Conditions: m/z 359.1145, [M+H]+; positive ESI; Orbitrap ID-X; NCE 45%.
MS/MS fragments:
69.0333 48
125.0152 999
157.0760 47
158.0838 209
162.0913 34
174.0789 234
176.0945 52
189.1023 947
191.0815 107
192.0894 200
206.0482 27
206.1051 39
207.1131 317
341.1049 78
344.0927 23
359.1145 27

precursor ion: C19H20ClN2O3+
neutral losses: H2O (water) to 341.1049
diagnostic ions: 125.0152 = chlorobenzyl
formula: C19H19ClN2O3
rdbe: 11
groups: amide, lactam, methoxy, benzene ring, aryl chloride
smiles: COc1ccc(NC(=O)Cc2ccc(Cl)cc2)cc1N1CCCC1=O
